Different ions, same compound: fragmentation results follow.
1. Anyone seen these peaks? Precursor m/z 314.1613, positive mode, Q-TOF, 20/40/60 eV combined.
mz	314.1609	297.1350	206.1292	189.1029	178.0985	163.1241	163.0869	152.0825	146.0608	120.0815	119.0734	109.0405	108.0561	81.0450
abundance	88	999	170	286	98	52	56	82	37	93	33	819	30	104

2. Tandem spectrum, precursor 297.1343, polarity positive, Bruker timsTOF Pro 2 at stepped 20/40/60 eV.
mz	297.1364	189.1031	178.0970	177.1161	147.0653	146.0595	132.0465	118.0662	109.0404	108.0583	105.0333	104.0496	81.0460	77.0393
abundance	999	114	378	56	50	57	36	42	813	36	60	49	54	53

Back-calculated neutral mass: 313.1540 from 314.1613 as [M+H]+; 313.1536 from 297.1343 as [M+H-NH3]+.
FORMULA: C16H19N5O2
FRAGMENTS: from the [M+H-NH3]+ precursor, 189.1031 C11H13N2O+, 178.0970 C9H12N3O+, 146.0595 C9H8NO+, 109.0404 C5H5N2O+, 105.0333 C7H5O+
SMILES: Cc1nc(C(=O)N2CCN(c3ccc(C(N)=O)cc3)CC2)c[nH]1
